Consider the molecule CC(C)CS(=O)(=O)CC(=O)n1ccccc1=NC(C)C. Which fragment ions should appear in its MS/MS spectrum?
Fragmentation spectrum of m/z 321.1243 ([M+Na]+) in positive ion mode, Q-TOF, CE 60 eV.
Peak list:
78.034 634 C5H4N+
80.049 74
95.058 35
95.061 35 C5H7N2+
95.063 35
107.061 987 C6H7N2+
108.058 30
128.049 78
128.051 28
128.062 63
135.056 999 C7H7N2O+
142.067 66
